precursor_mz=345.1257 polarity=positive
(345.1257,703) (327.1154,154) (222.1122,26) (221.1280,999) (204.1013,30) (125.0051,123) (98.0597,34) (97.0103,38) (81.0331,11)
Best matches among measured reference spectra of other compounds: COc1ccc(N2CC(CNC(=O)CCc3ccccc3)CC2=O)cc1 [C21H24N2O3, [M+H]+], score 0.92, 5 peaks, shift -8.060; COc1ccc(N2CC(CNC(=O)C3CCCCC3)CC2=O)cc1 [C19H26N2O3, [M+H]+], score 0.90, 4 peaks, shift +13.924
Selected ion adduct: [M+H]+
What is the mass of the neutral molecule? 344.1195
Formula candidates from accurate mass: C11H14F6N6 (0.0 ppm), C11H23ClFN4O3P (+1.1 ppm), C18H20N2O3S (-3.0 ppm), C9H22FN6O3PS (-3.3 ppm); 40 CHNOPSFCl formulas within 5 ppm
What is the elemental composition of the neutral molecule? C18H20N2O3S
Major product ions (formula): 327.1154 C18H19N2O2S+, 221.1280 C12H17N2O2+, 125.0051 C6H5OS+, 98.0597 C5H8NO+, 97.0103 C5H5S+
Assigned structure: C(C(=O)NCC1CC(=O)N(c2ccc(OC)cc2)C1)c1cccs1
MS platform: Orbitrap ID-X
Collision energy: NCE 20
